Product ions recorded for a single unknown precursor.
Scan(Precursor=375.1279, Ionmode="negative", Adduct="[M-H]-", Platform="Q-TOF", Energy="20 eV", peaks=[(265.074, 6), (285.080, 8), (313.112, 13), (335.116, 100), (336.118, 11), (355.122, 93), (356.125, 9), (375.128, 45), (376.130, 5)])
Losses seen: FH (hydrogen fluoride) to 355.122
State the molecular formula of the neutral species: C18H18F2N4O3
Which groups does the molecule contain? amide; benzene ring; pyridine; aryl fluoride
Structure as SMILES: CC(=O)Nc1cc(NC(=O)c2ccnc(NC(=O)C(C)C)c2)c(F)cc1F
Annotated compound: N-(5-acetamido-2,4-difluorophenyl)-2-(2-methylpropanamido)pyridine-4-carboxamide
